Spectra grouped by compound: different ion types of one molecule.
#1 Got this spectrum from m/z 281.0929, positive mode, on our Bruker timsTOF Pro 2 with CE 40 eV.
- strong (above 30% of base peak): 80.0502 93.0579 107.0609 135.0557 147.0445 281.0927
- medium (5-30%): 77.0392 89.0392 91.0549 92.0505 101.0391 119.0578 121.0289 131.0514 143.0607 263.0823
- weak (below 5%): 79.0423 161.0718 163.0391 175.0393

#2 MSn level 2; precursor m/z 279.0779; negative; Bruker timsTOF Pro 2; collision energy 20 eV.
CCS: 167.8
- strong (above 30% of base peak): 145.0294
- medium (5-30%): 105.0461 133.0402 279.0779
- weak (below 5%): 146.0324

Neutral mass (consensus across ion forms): 280.0856 from 281.0929 as [M+H]+, 280.0852 from 279.0779 as [M-H]-
Question: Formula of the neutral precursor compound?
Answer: C16H12N2O3
Question: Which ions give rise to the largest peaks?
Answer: from the [M+H]+ precursor, 147.0445 C9H7O2+, 135.0557 C7H7N2O+, 107.0609 C6H7N2+, 93.0579 C6H7N+, 80.0502 C5H6N+
Question: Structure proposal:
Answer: N(Cc1ccncc1)C(=O)c1cc(=O)c2ccccc2o1
